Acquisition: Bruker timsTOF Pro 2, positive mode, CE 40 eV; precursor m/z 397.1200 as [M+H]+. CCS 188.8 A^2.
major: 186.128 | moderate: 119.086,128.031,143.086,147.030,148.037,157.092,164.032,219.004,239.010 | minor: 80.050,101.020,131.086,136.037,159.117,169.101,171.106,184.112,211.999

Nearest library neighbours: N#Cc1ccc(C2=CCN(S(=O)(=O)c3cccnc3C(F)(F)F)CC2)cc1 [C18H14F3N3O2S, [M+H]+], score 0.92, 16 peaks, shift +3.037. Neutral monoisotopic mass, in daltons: 396.1119. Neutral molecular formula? C19H19F3N2O2S. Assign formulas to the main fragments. 186.128 C13H16N+, 148.037 C6H5F3N+, 128.031 C6H4F2N+. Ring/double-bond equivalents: 10. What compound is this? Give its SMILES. CCc1ccc(C2=CCN(S(=O)(=O)c3cccnc3C(F)(F)F)CC2)cc1.
